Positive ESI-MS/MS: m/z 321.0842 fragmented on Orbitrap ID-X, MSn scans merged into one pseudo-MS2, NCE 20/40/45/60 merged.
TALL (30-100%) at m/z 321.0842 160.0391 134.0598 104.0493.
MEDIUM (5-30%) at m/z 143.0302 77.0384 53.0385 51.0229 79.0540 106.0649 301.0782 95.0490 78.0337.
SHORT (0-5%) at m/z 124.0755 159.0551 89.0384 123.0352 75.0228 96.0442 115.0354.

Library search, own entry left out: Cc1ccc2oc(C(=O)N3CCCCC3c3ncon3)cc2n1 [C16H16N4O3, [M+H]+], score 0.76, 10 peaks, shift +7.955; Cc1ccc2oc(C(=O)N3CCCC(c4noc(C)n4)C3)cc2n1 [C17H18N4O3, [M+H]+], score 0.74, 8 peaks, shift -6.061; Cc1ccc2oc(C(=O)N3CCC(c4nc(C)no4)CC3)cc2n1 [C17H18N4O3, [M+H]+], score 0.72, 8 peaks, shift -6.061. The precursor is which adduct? [M+H]+. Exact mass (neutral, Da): 320.0773. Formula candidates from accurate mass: C15H22Cl2OS (+0.3 ppm), C14H8N8O2 (-0.3 ppm), C16H11F3N2O2 (-1.1 ppm), C18H15ClF2O (-3.2 ppm), C8H14Cl2N10 (-3.4 ppm); 43 CHNOPSFCl formulas within 5 ppm. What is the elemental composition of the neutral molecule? C16H11F3N2O2. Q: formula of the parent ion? C16H12F3N2O2+. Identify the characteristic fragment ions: 77.0384 = phenyl. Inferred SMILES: Cc1ccc2oc(C(=O)Nc3ccc(C(F)(F)F)cc3)cc2n1.
